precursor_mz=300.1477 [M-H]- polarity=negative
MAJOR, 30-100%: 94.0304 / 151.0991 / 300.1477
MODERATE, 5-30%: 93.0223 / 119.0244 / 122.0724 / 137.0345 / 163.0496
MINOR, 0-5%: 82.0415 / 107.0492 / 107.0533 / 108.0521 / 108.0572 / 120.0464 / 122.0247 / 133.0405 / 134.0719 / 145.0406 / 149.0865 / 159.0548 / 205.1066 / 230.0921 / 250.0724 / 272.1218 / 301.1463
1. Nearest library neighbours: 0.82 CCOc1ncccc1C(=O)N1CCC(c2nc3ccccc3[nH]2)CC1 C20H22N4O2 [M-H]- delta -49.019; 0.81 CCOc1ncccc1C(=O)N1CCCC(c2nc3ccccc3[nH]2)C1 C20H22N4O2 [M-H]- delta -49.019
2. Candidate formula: C15H19N5O2
3. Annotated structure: CCn1cnnc1C1CCN(C(=O)c2cccnc2O)CC1
4. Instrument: Bruker timsTOF Pro 2
5. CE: 40 eV
6. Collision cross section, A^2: 170.5
